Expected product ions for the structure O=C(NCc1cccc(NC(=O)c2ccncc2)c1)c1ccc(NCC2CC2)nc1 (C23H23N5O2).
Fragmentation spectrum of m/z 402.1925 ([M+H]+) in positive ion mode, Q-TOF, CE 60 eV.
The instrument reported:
s [> 30 %]: 106.029 121.040 183.068 184.076 211.087 | m [5–30 %]: 78.034 156.082 182.061
CCS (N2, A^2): 198.2
